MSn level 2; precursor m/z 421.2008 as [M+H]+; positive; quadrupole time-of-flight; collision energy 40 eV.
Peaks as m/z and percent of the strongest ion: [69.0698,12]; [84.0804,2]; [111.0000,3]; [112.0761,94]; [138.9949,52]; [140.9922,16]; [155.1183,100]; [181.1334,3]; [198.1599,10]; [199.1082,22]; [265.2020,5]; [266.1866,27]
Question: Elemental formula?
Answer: C21H29ClN4O3
Question: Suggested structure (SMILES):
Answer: O=C(NCCCC(=O)N1CCN(C(=O)N2CCCCC2)CC1)c1ccc(Cl)cc1
